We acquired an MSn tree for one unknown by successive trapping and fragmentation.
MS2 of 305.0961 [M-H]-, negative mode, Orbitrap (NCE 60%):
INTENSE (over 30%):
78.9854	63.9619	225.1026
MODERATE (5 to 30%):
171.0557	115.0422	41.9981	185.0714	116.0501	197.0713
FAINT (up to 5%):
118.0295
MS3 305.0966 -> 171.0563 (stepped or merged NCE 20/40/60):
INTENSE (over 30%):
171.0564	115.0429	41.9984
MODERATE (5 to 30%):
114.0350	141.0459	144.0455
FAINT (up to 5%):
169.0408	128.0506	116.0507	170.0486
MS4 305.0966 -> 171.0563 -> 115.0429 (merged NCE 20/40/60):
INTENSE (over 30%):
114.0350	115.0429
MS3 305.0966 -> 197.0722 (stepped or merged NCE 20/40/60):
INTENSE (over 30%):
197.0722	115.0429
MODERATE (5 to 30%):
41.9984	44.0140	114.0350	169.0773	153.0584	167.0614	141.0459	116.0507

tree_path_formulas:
C15H17N2O3S- -(C5H10O2S)-> C10H7N2O- -(C2H2NO)-> C8H5N-
C15H17N2O3S- -(C3H8O2S)-> C12H9N2O-
formula	C15H18N2O3S
smiles	CS(=O)(=O)C1CCCN(C(=O)c2ccc3cc[nH]c3c2)C1
